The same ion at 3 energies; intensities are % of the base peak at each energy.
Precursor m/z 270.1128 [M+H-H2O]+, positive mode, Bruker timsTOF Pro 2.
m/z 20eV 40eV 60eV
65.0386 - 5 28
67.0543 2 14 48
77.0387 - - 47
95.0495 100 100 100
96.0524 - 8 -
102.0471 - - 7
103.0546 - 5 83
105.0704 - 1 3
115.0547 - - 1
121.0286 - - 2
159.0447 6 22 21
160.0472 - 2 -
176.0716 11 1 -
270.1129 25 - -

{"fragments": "176.0716 C10H10NO2+; 159.0447 C10H7O2+; 103.0546 C8H7+; 95.0495 C6H7O+; 77.0387 C6H5+; 67.0543 C5H7+; 65.0386 C5H5+", "formula": "C16H17NO4", "name": "rac-(1R,2S)-2-(5-methyl-1-benzofuran-2-amido)cyclopentane-1-carboxylic acid", "smiles": "Cc1ccc2oc(C(=O)NC3CCCC3C(=O)O)cc2c1"}
